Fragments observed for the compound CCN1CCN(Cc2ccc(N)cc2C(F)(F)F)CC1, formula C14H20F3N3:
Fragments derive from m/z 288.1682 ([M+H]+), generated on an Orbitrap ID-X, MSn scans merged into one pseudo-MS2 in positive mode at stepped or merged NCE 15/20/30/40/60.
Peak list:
- 30-100%: 115.1228 / 174.0525
- 5-30%: 44.0495 / 72.0806 / 104.0494 / 124.0556 / 127.0352 / 288.1681
- 0-5%: 77.0385 / 85.0759 / 87.0915 / 105.0572 / 107.0290 / 113.1072 / 134.0399
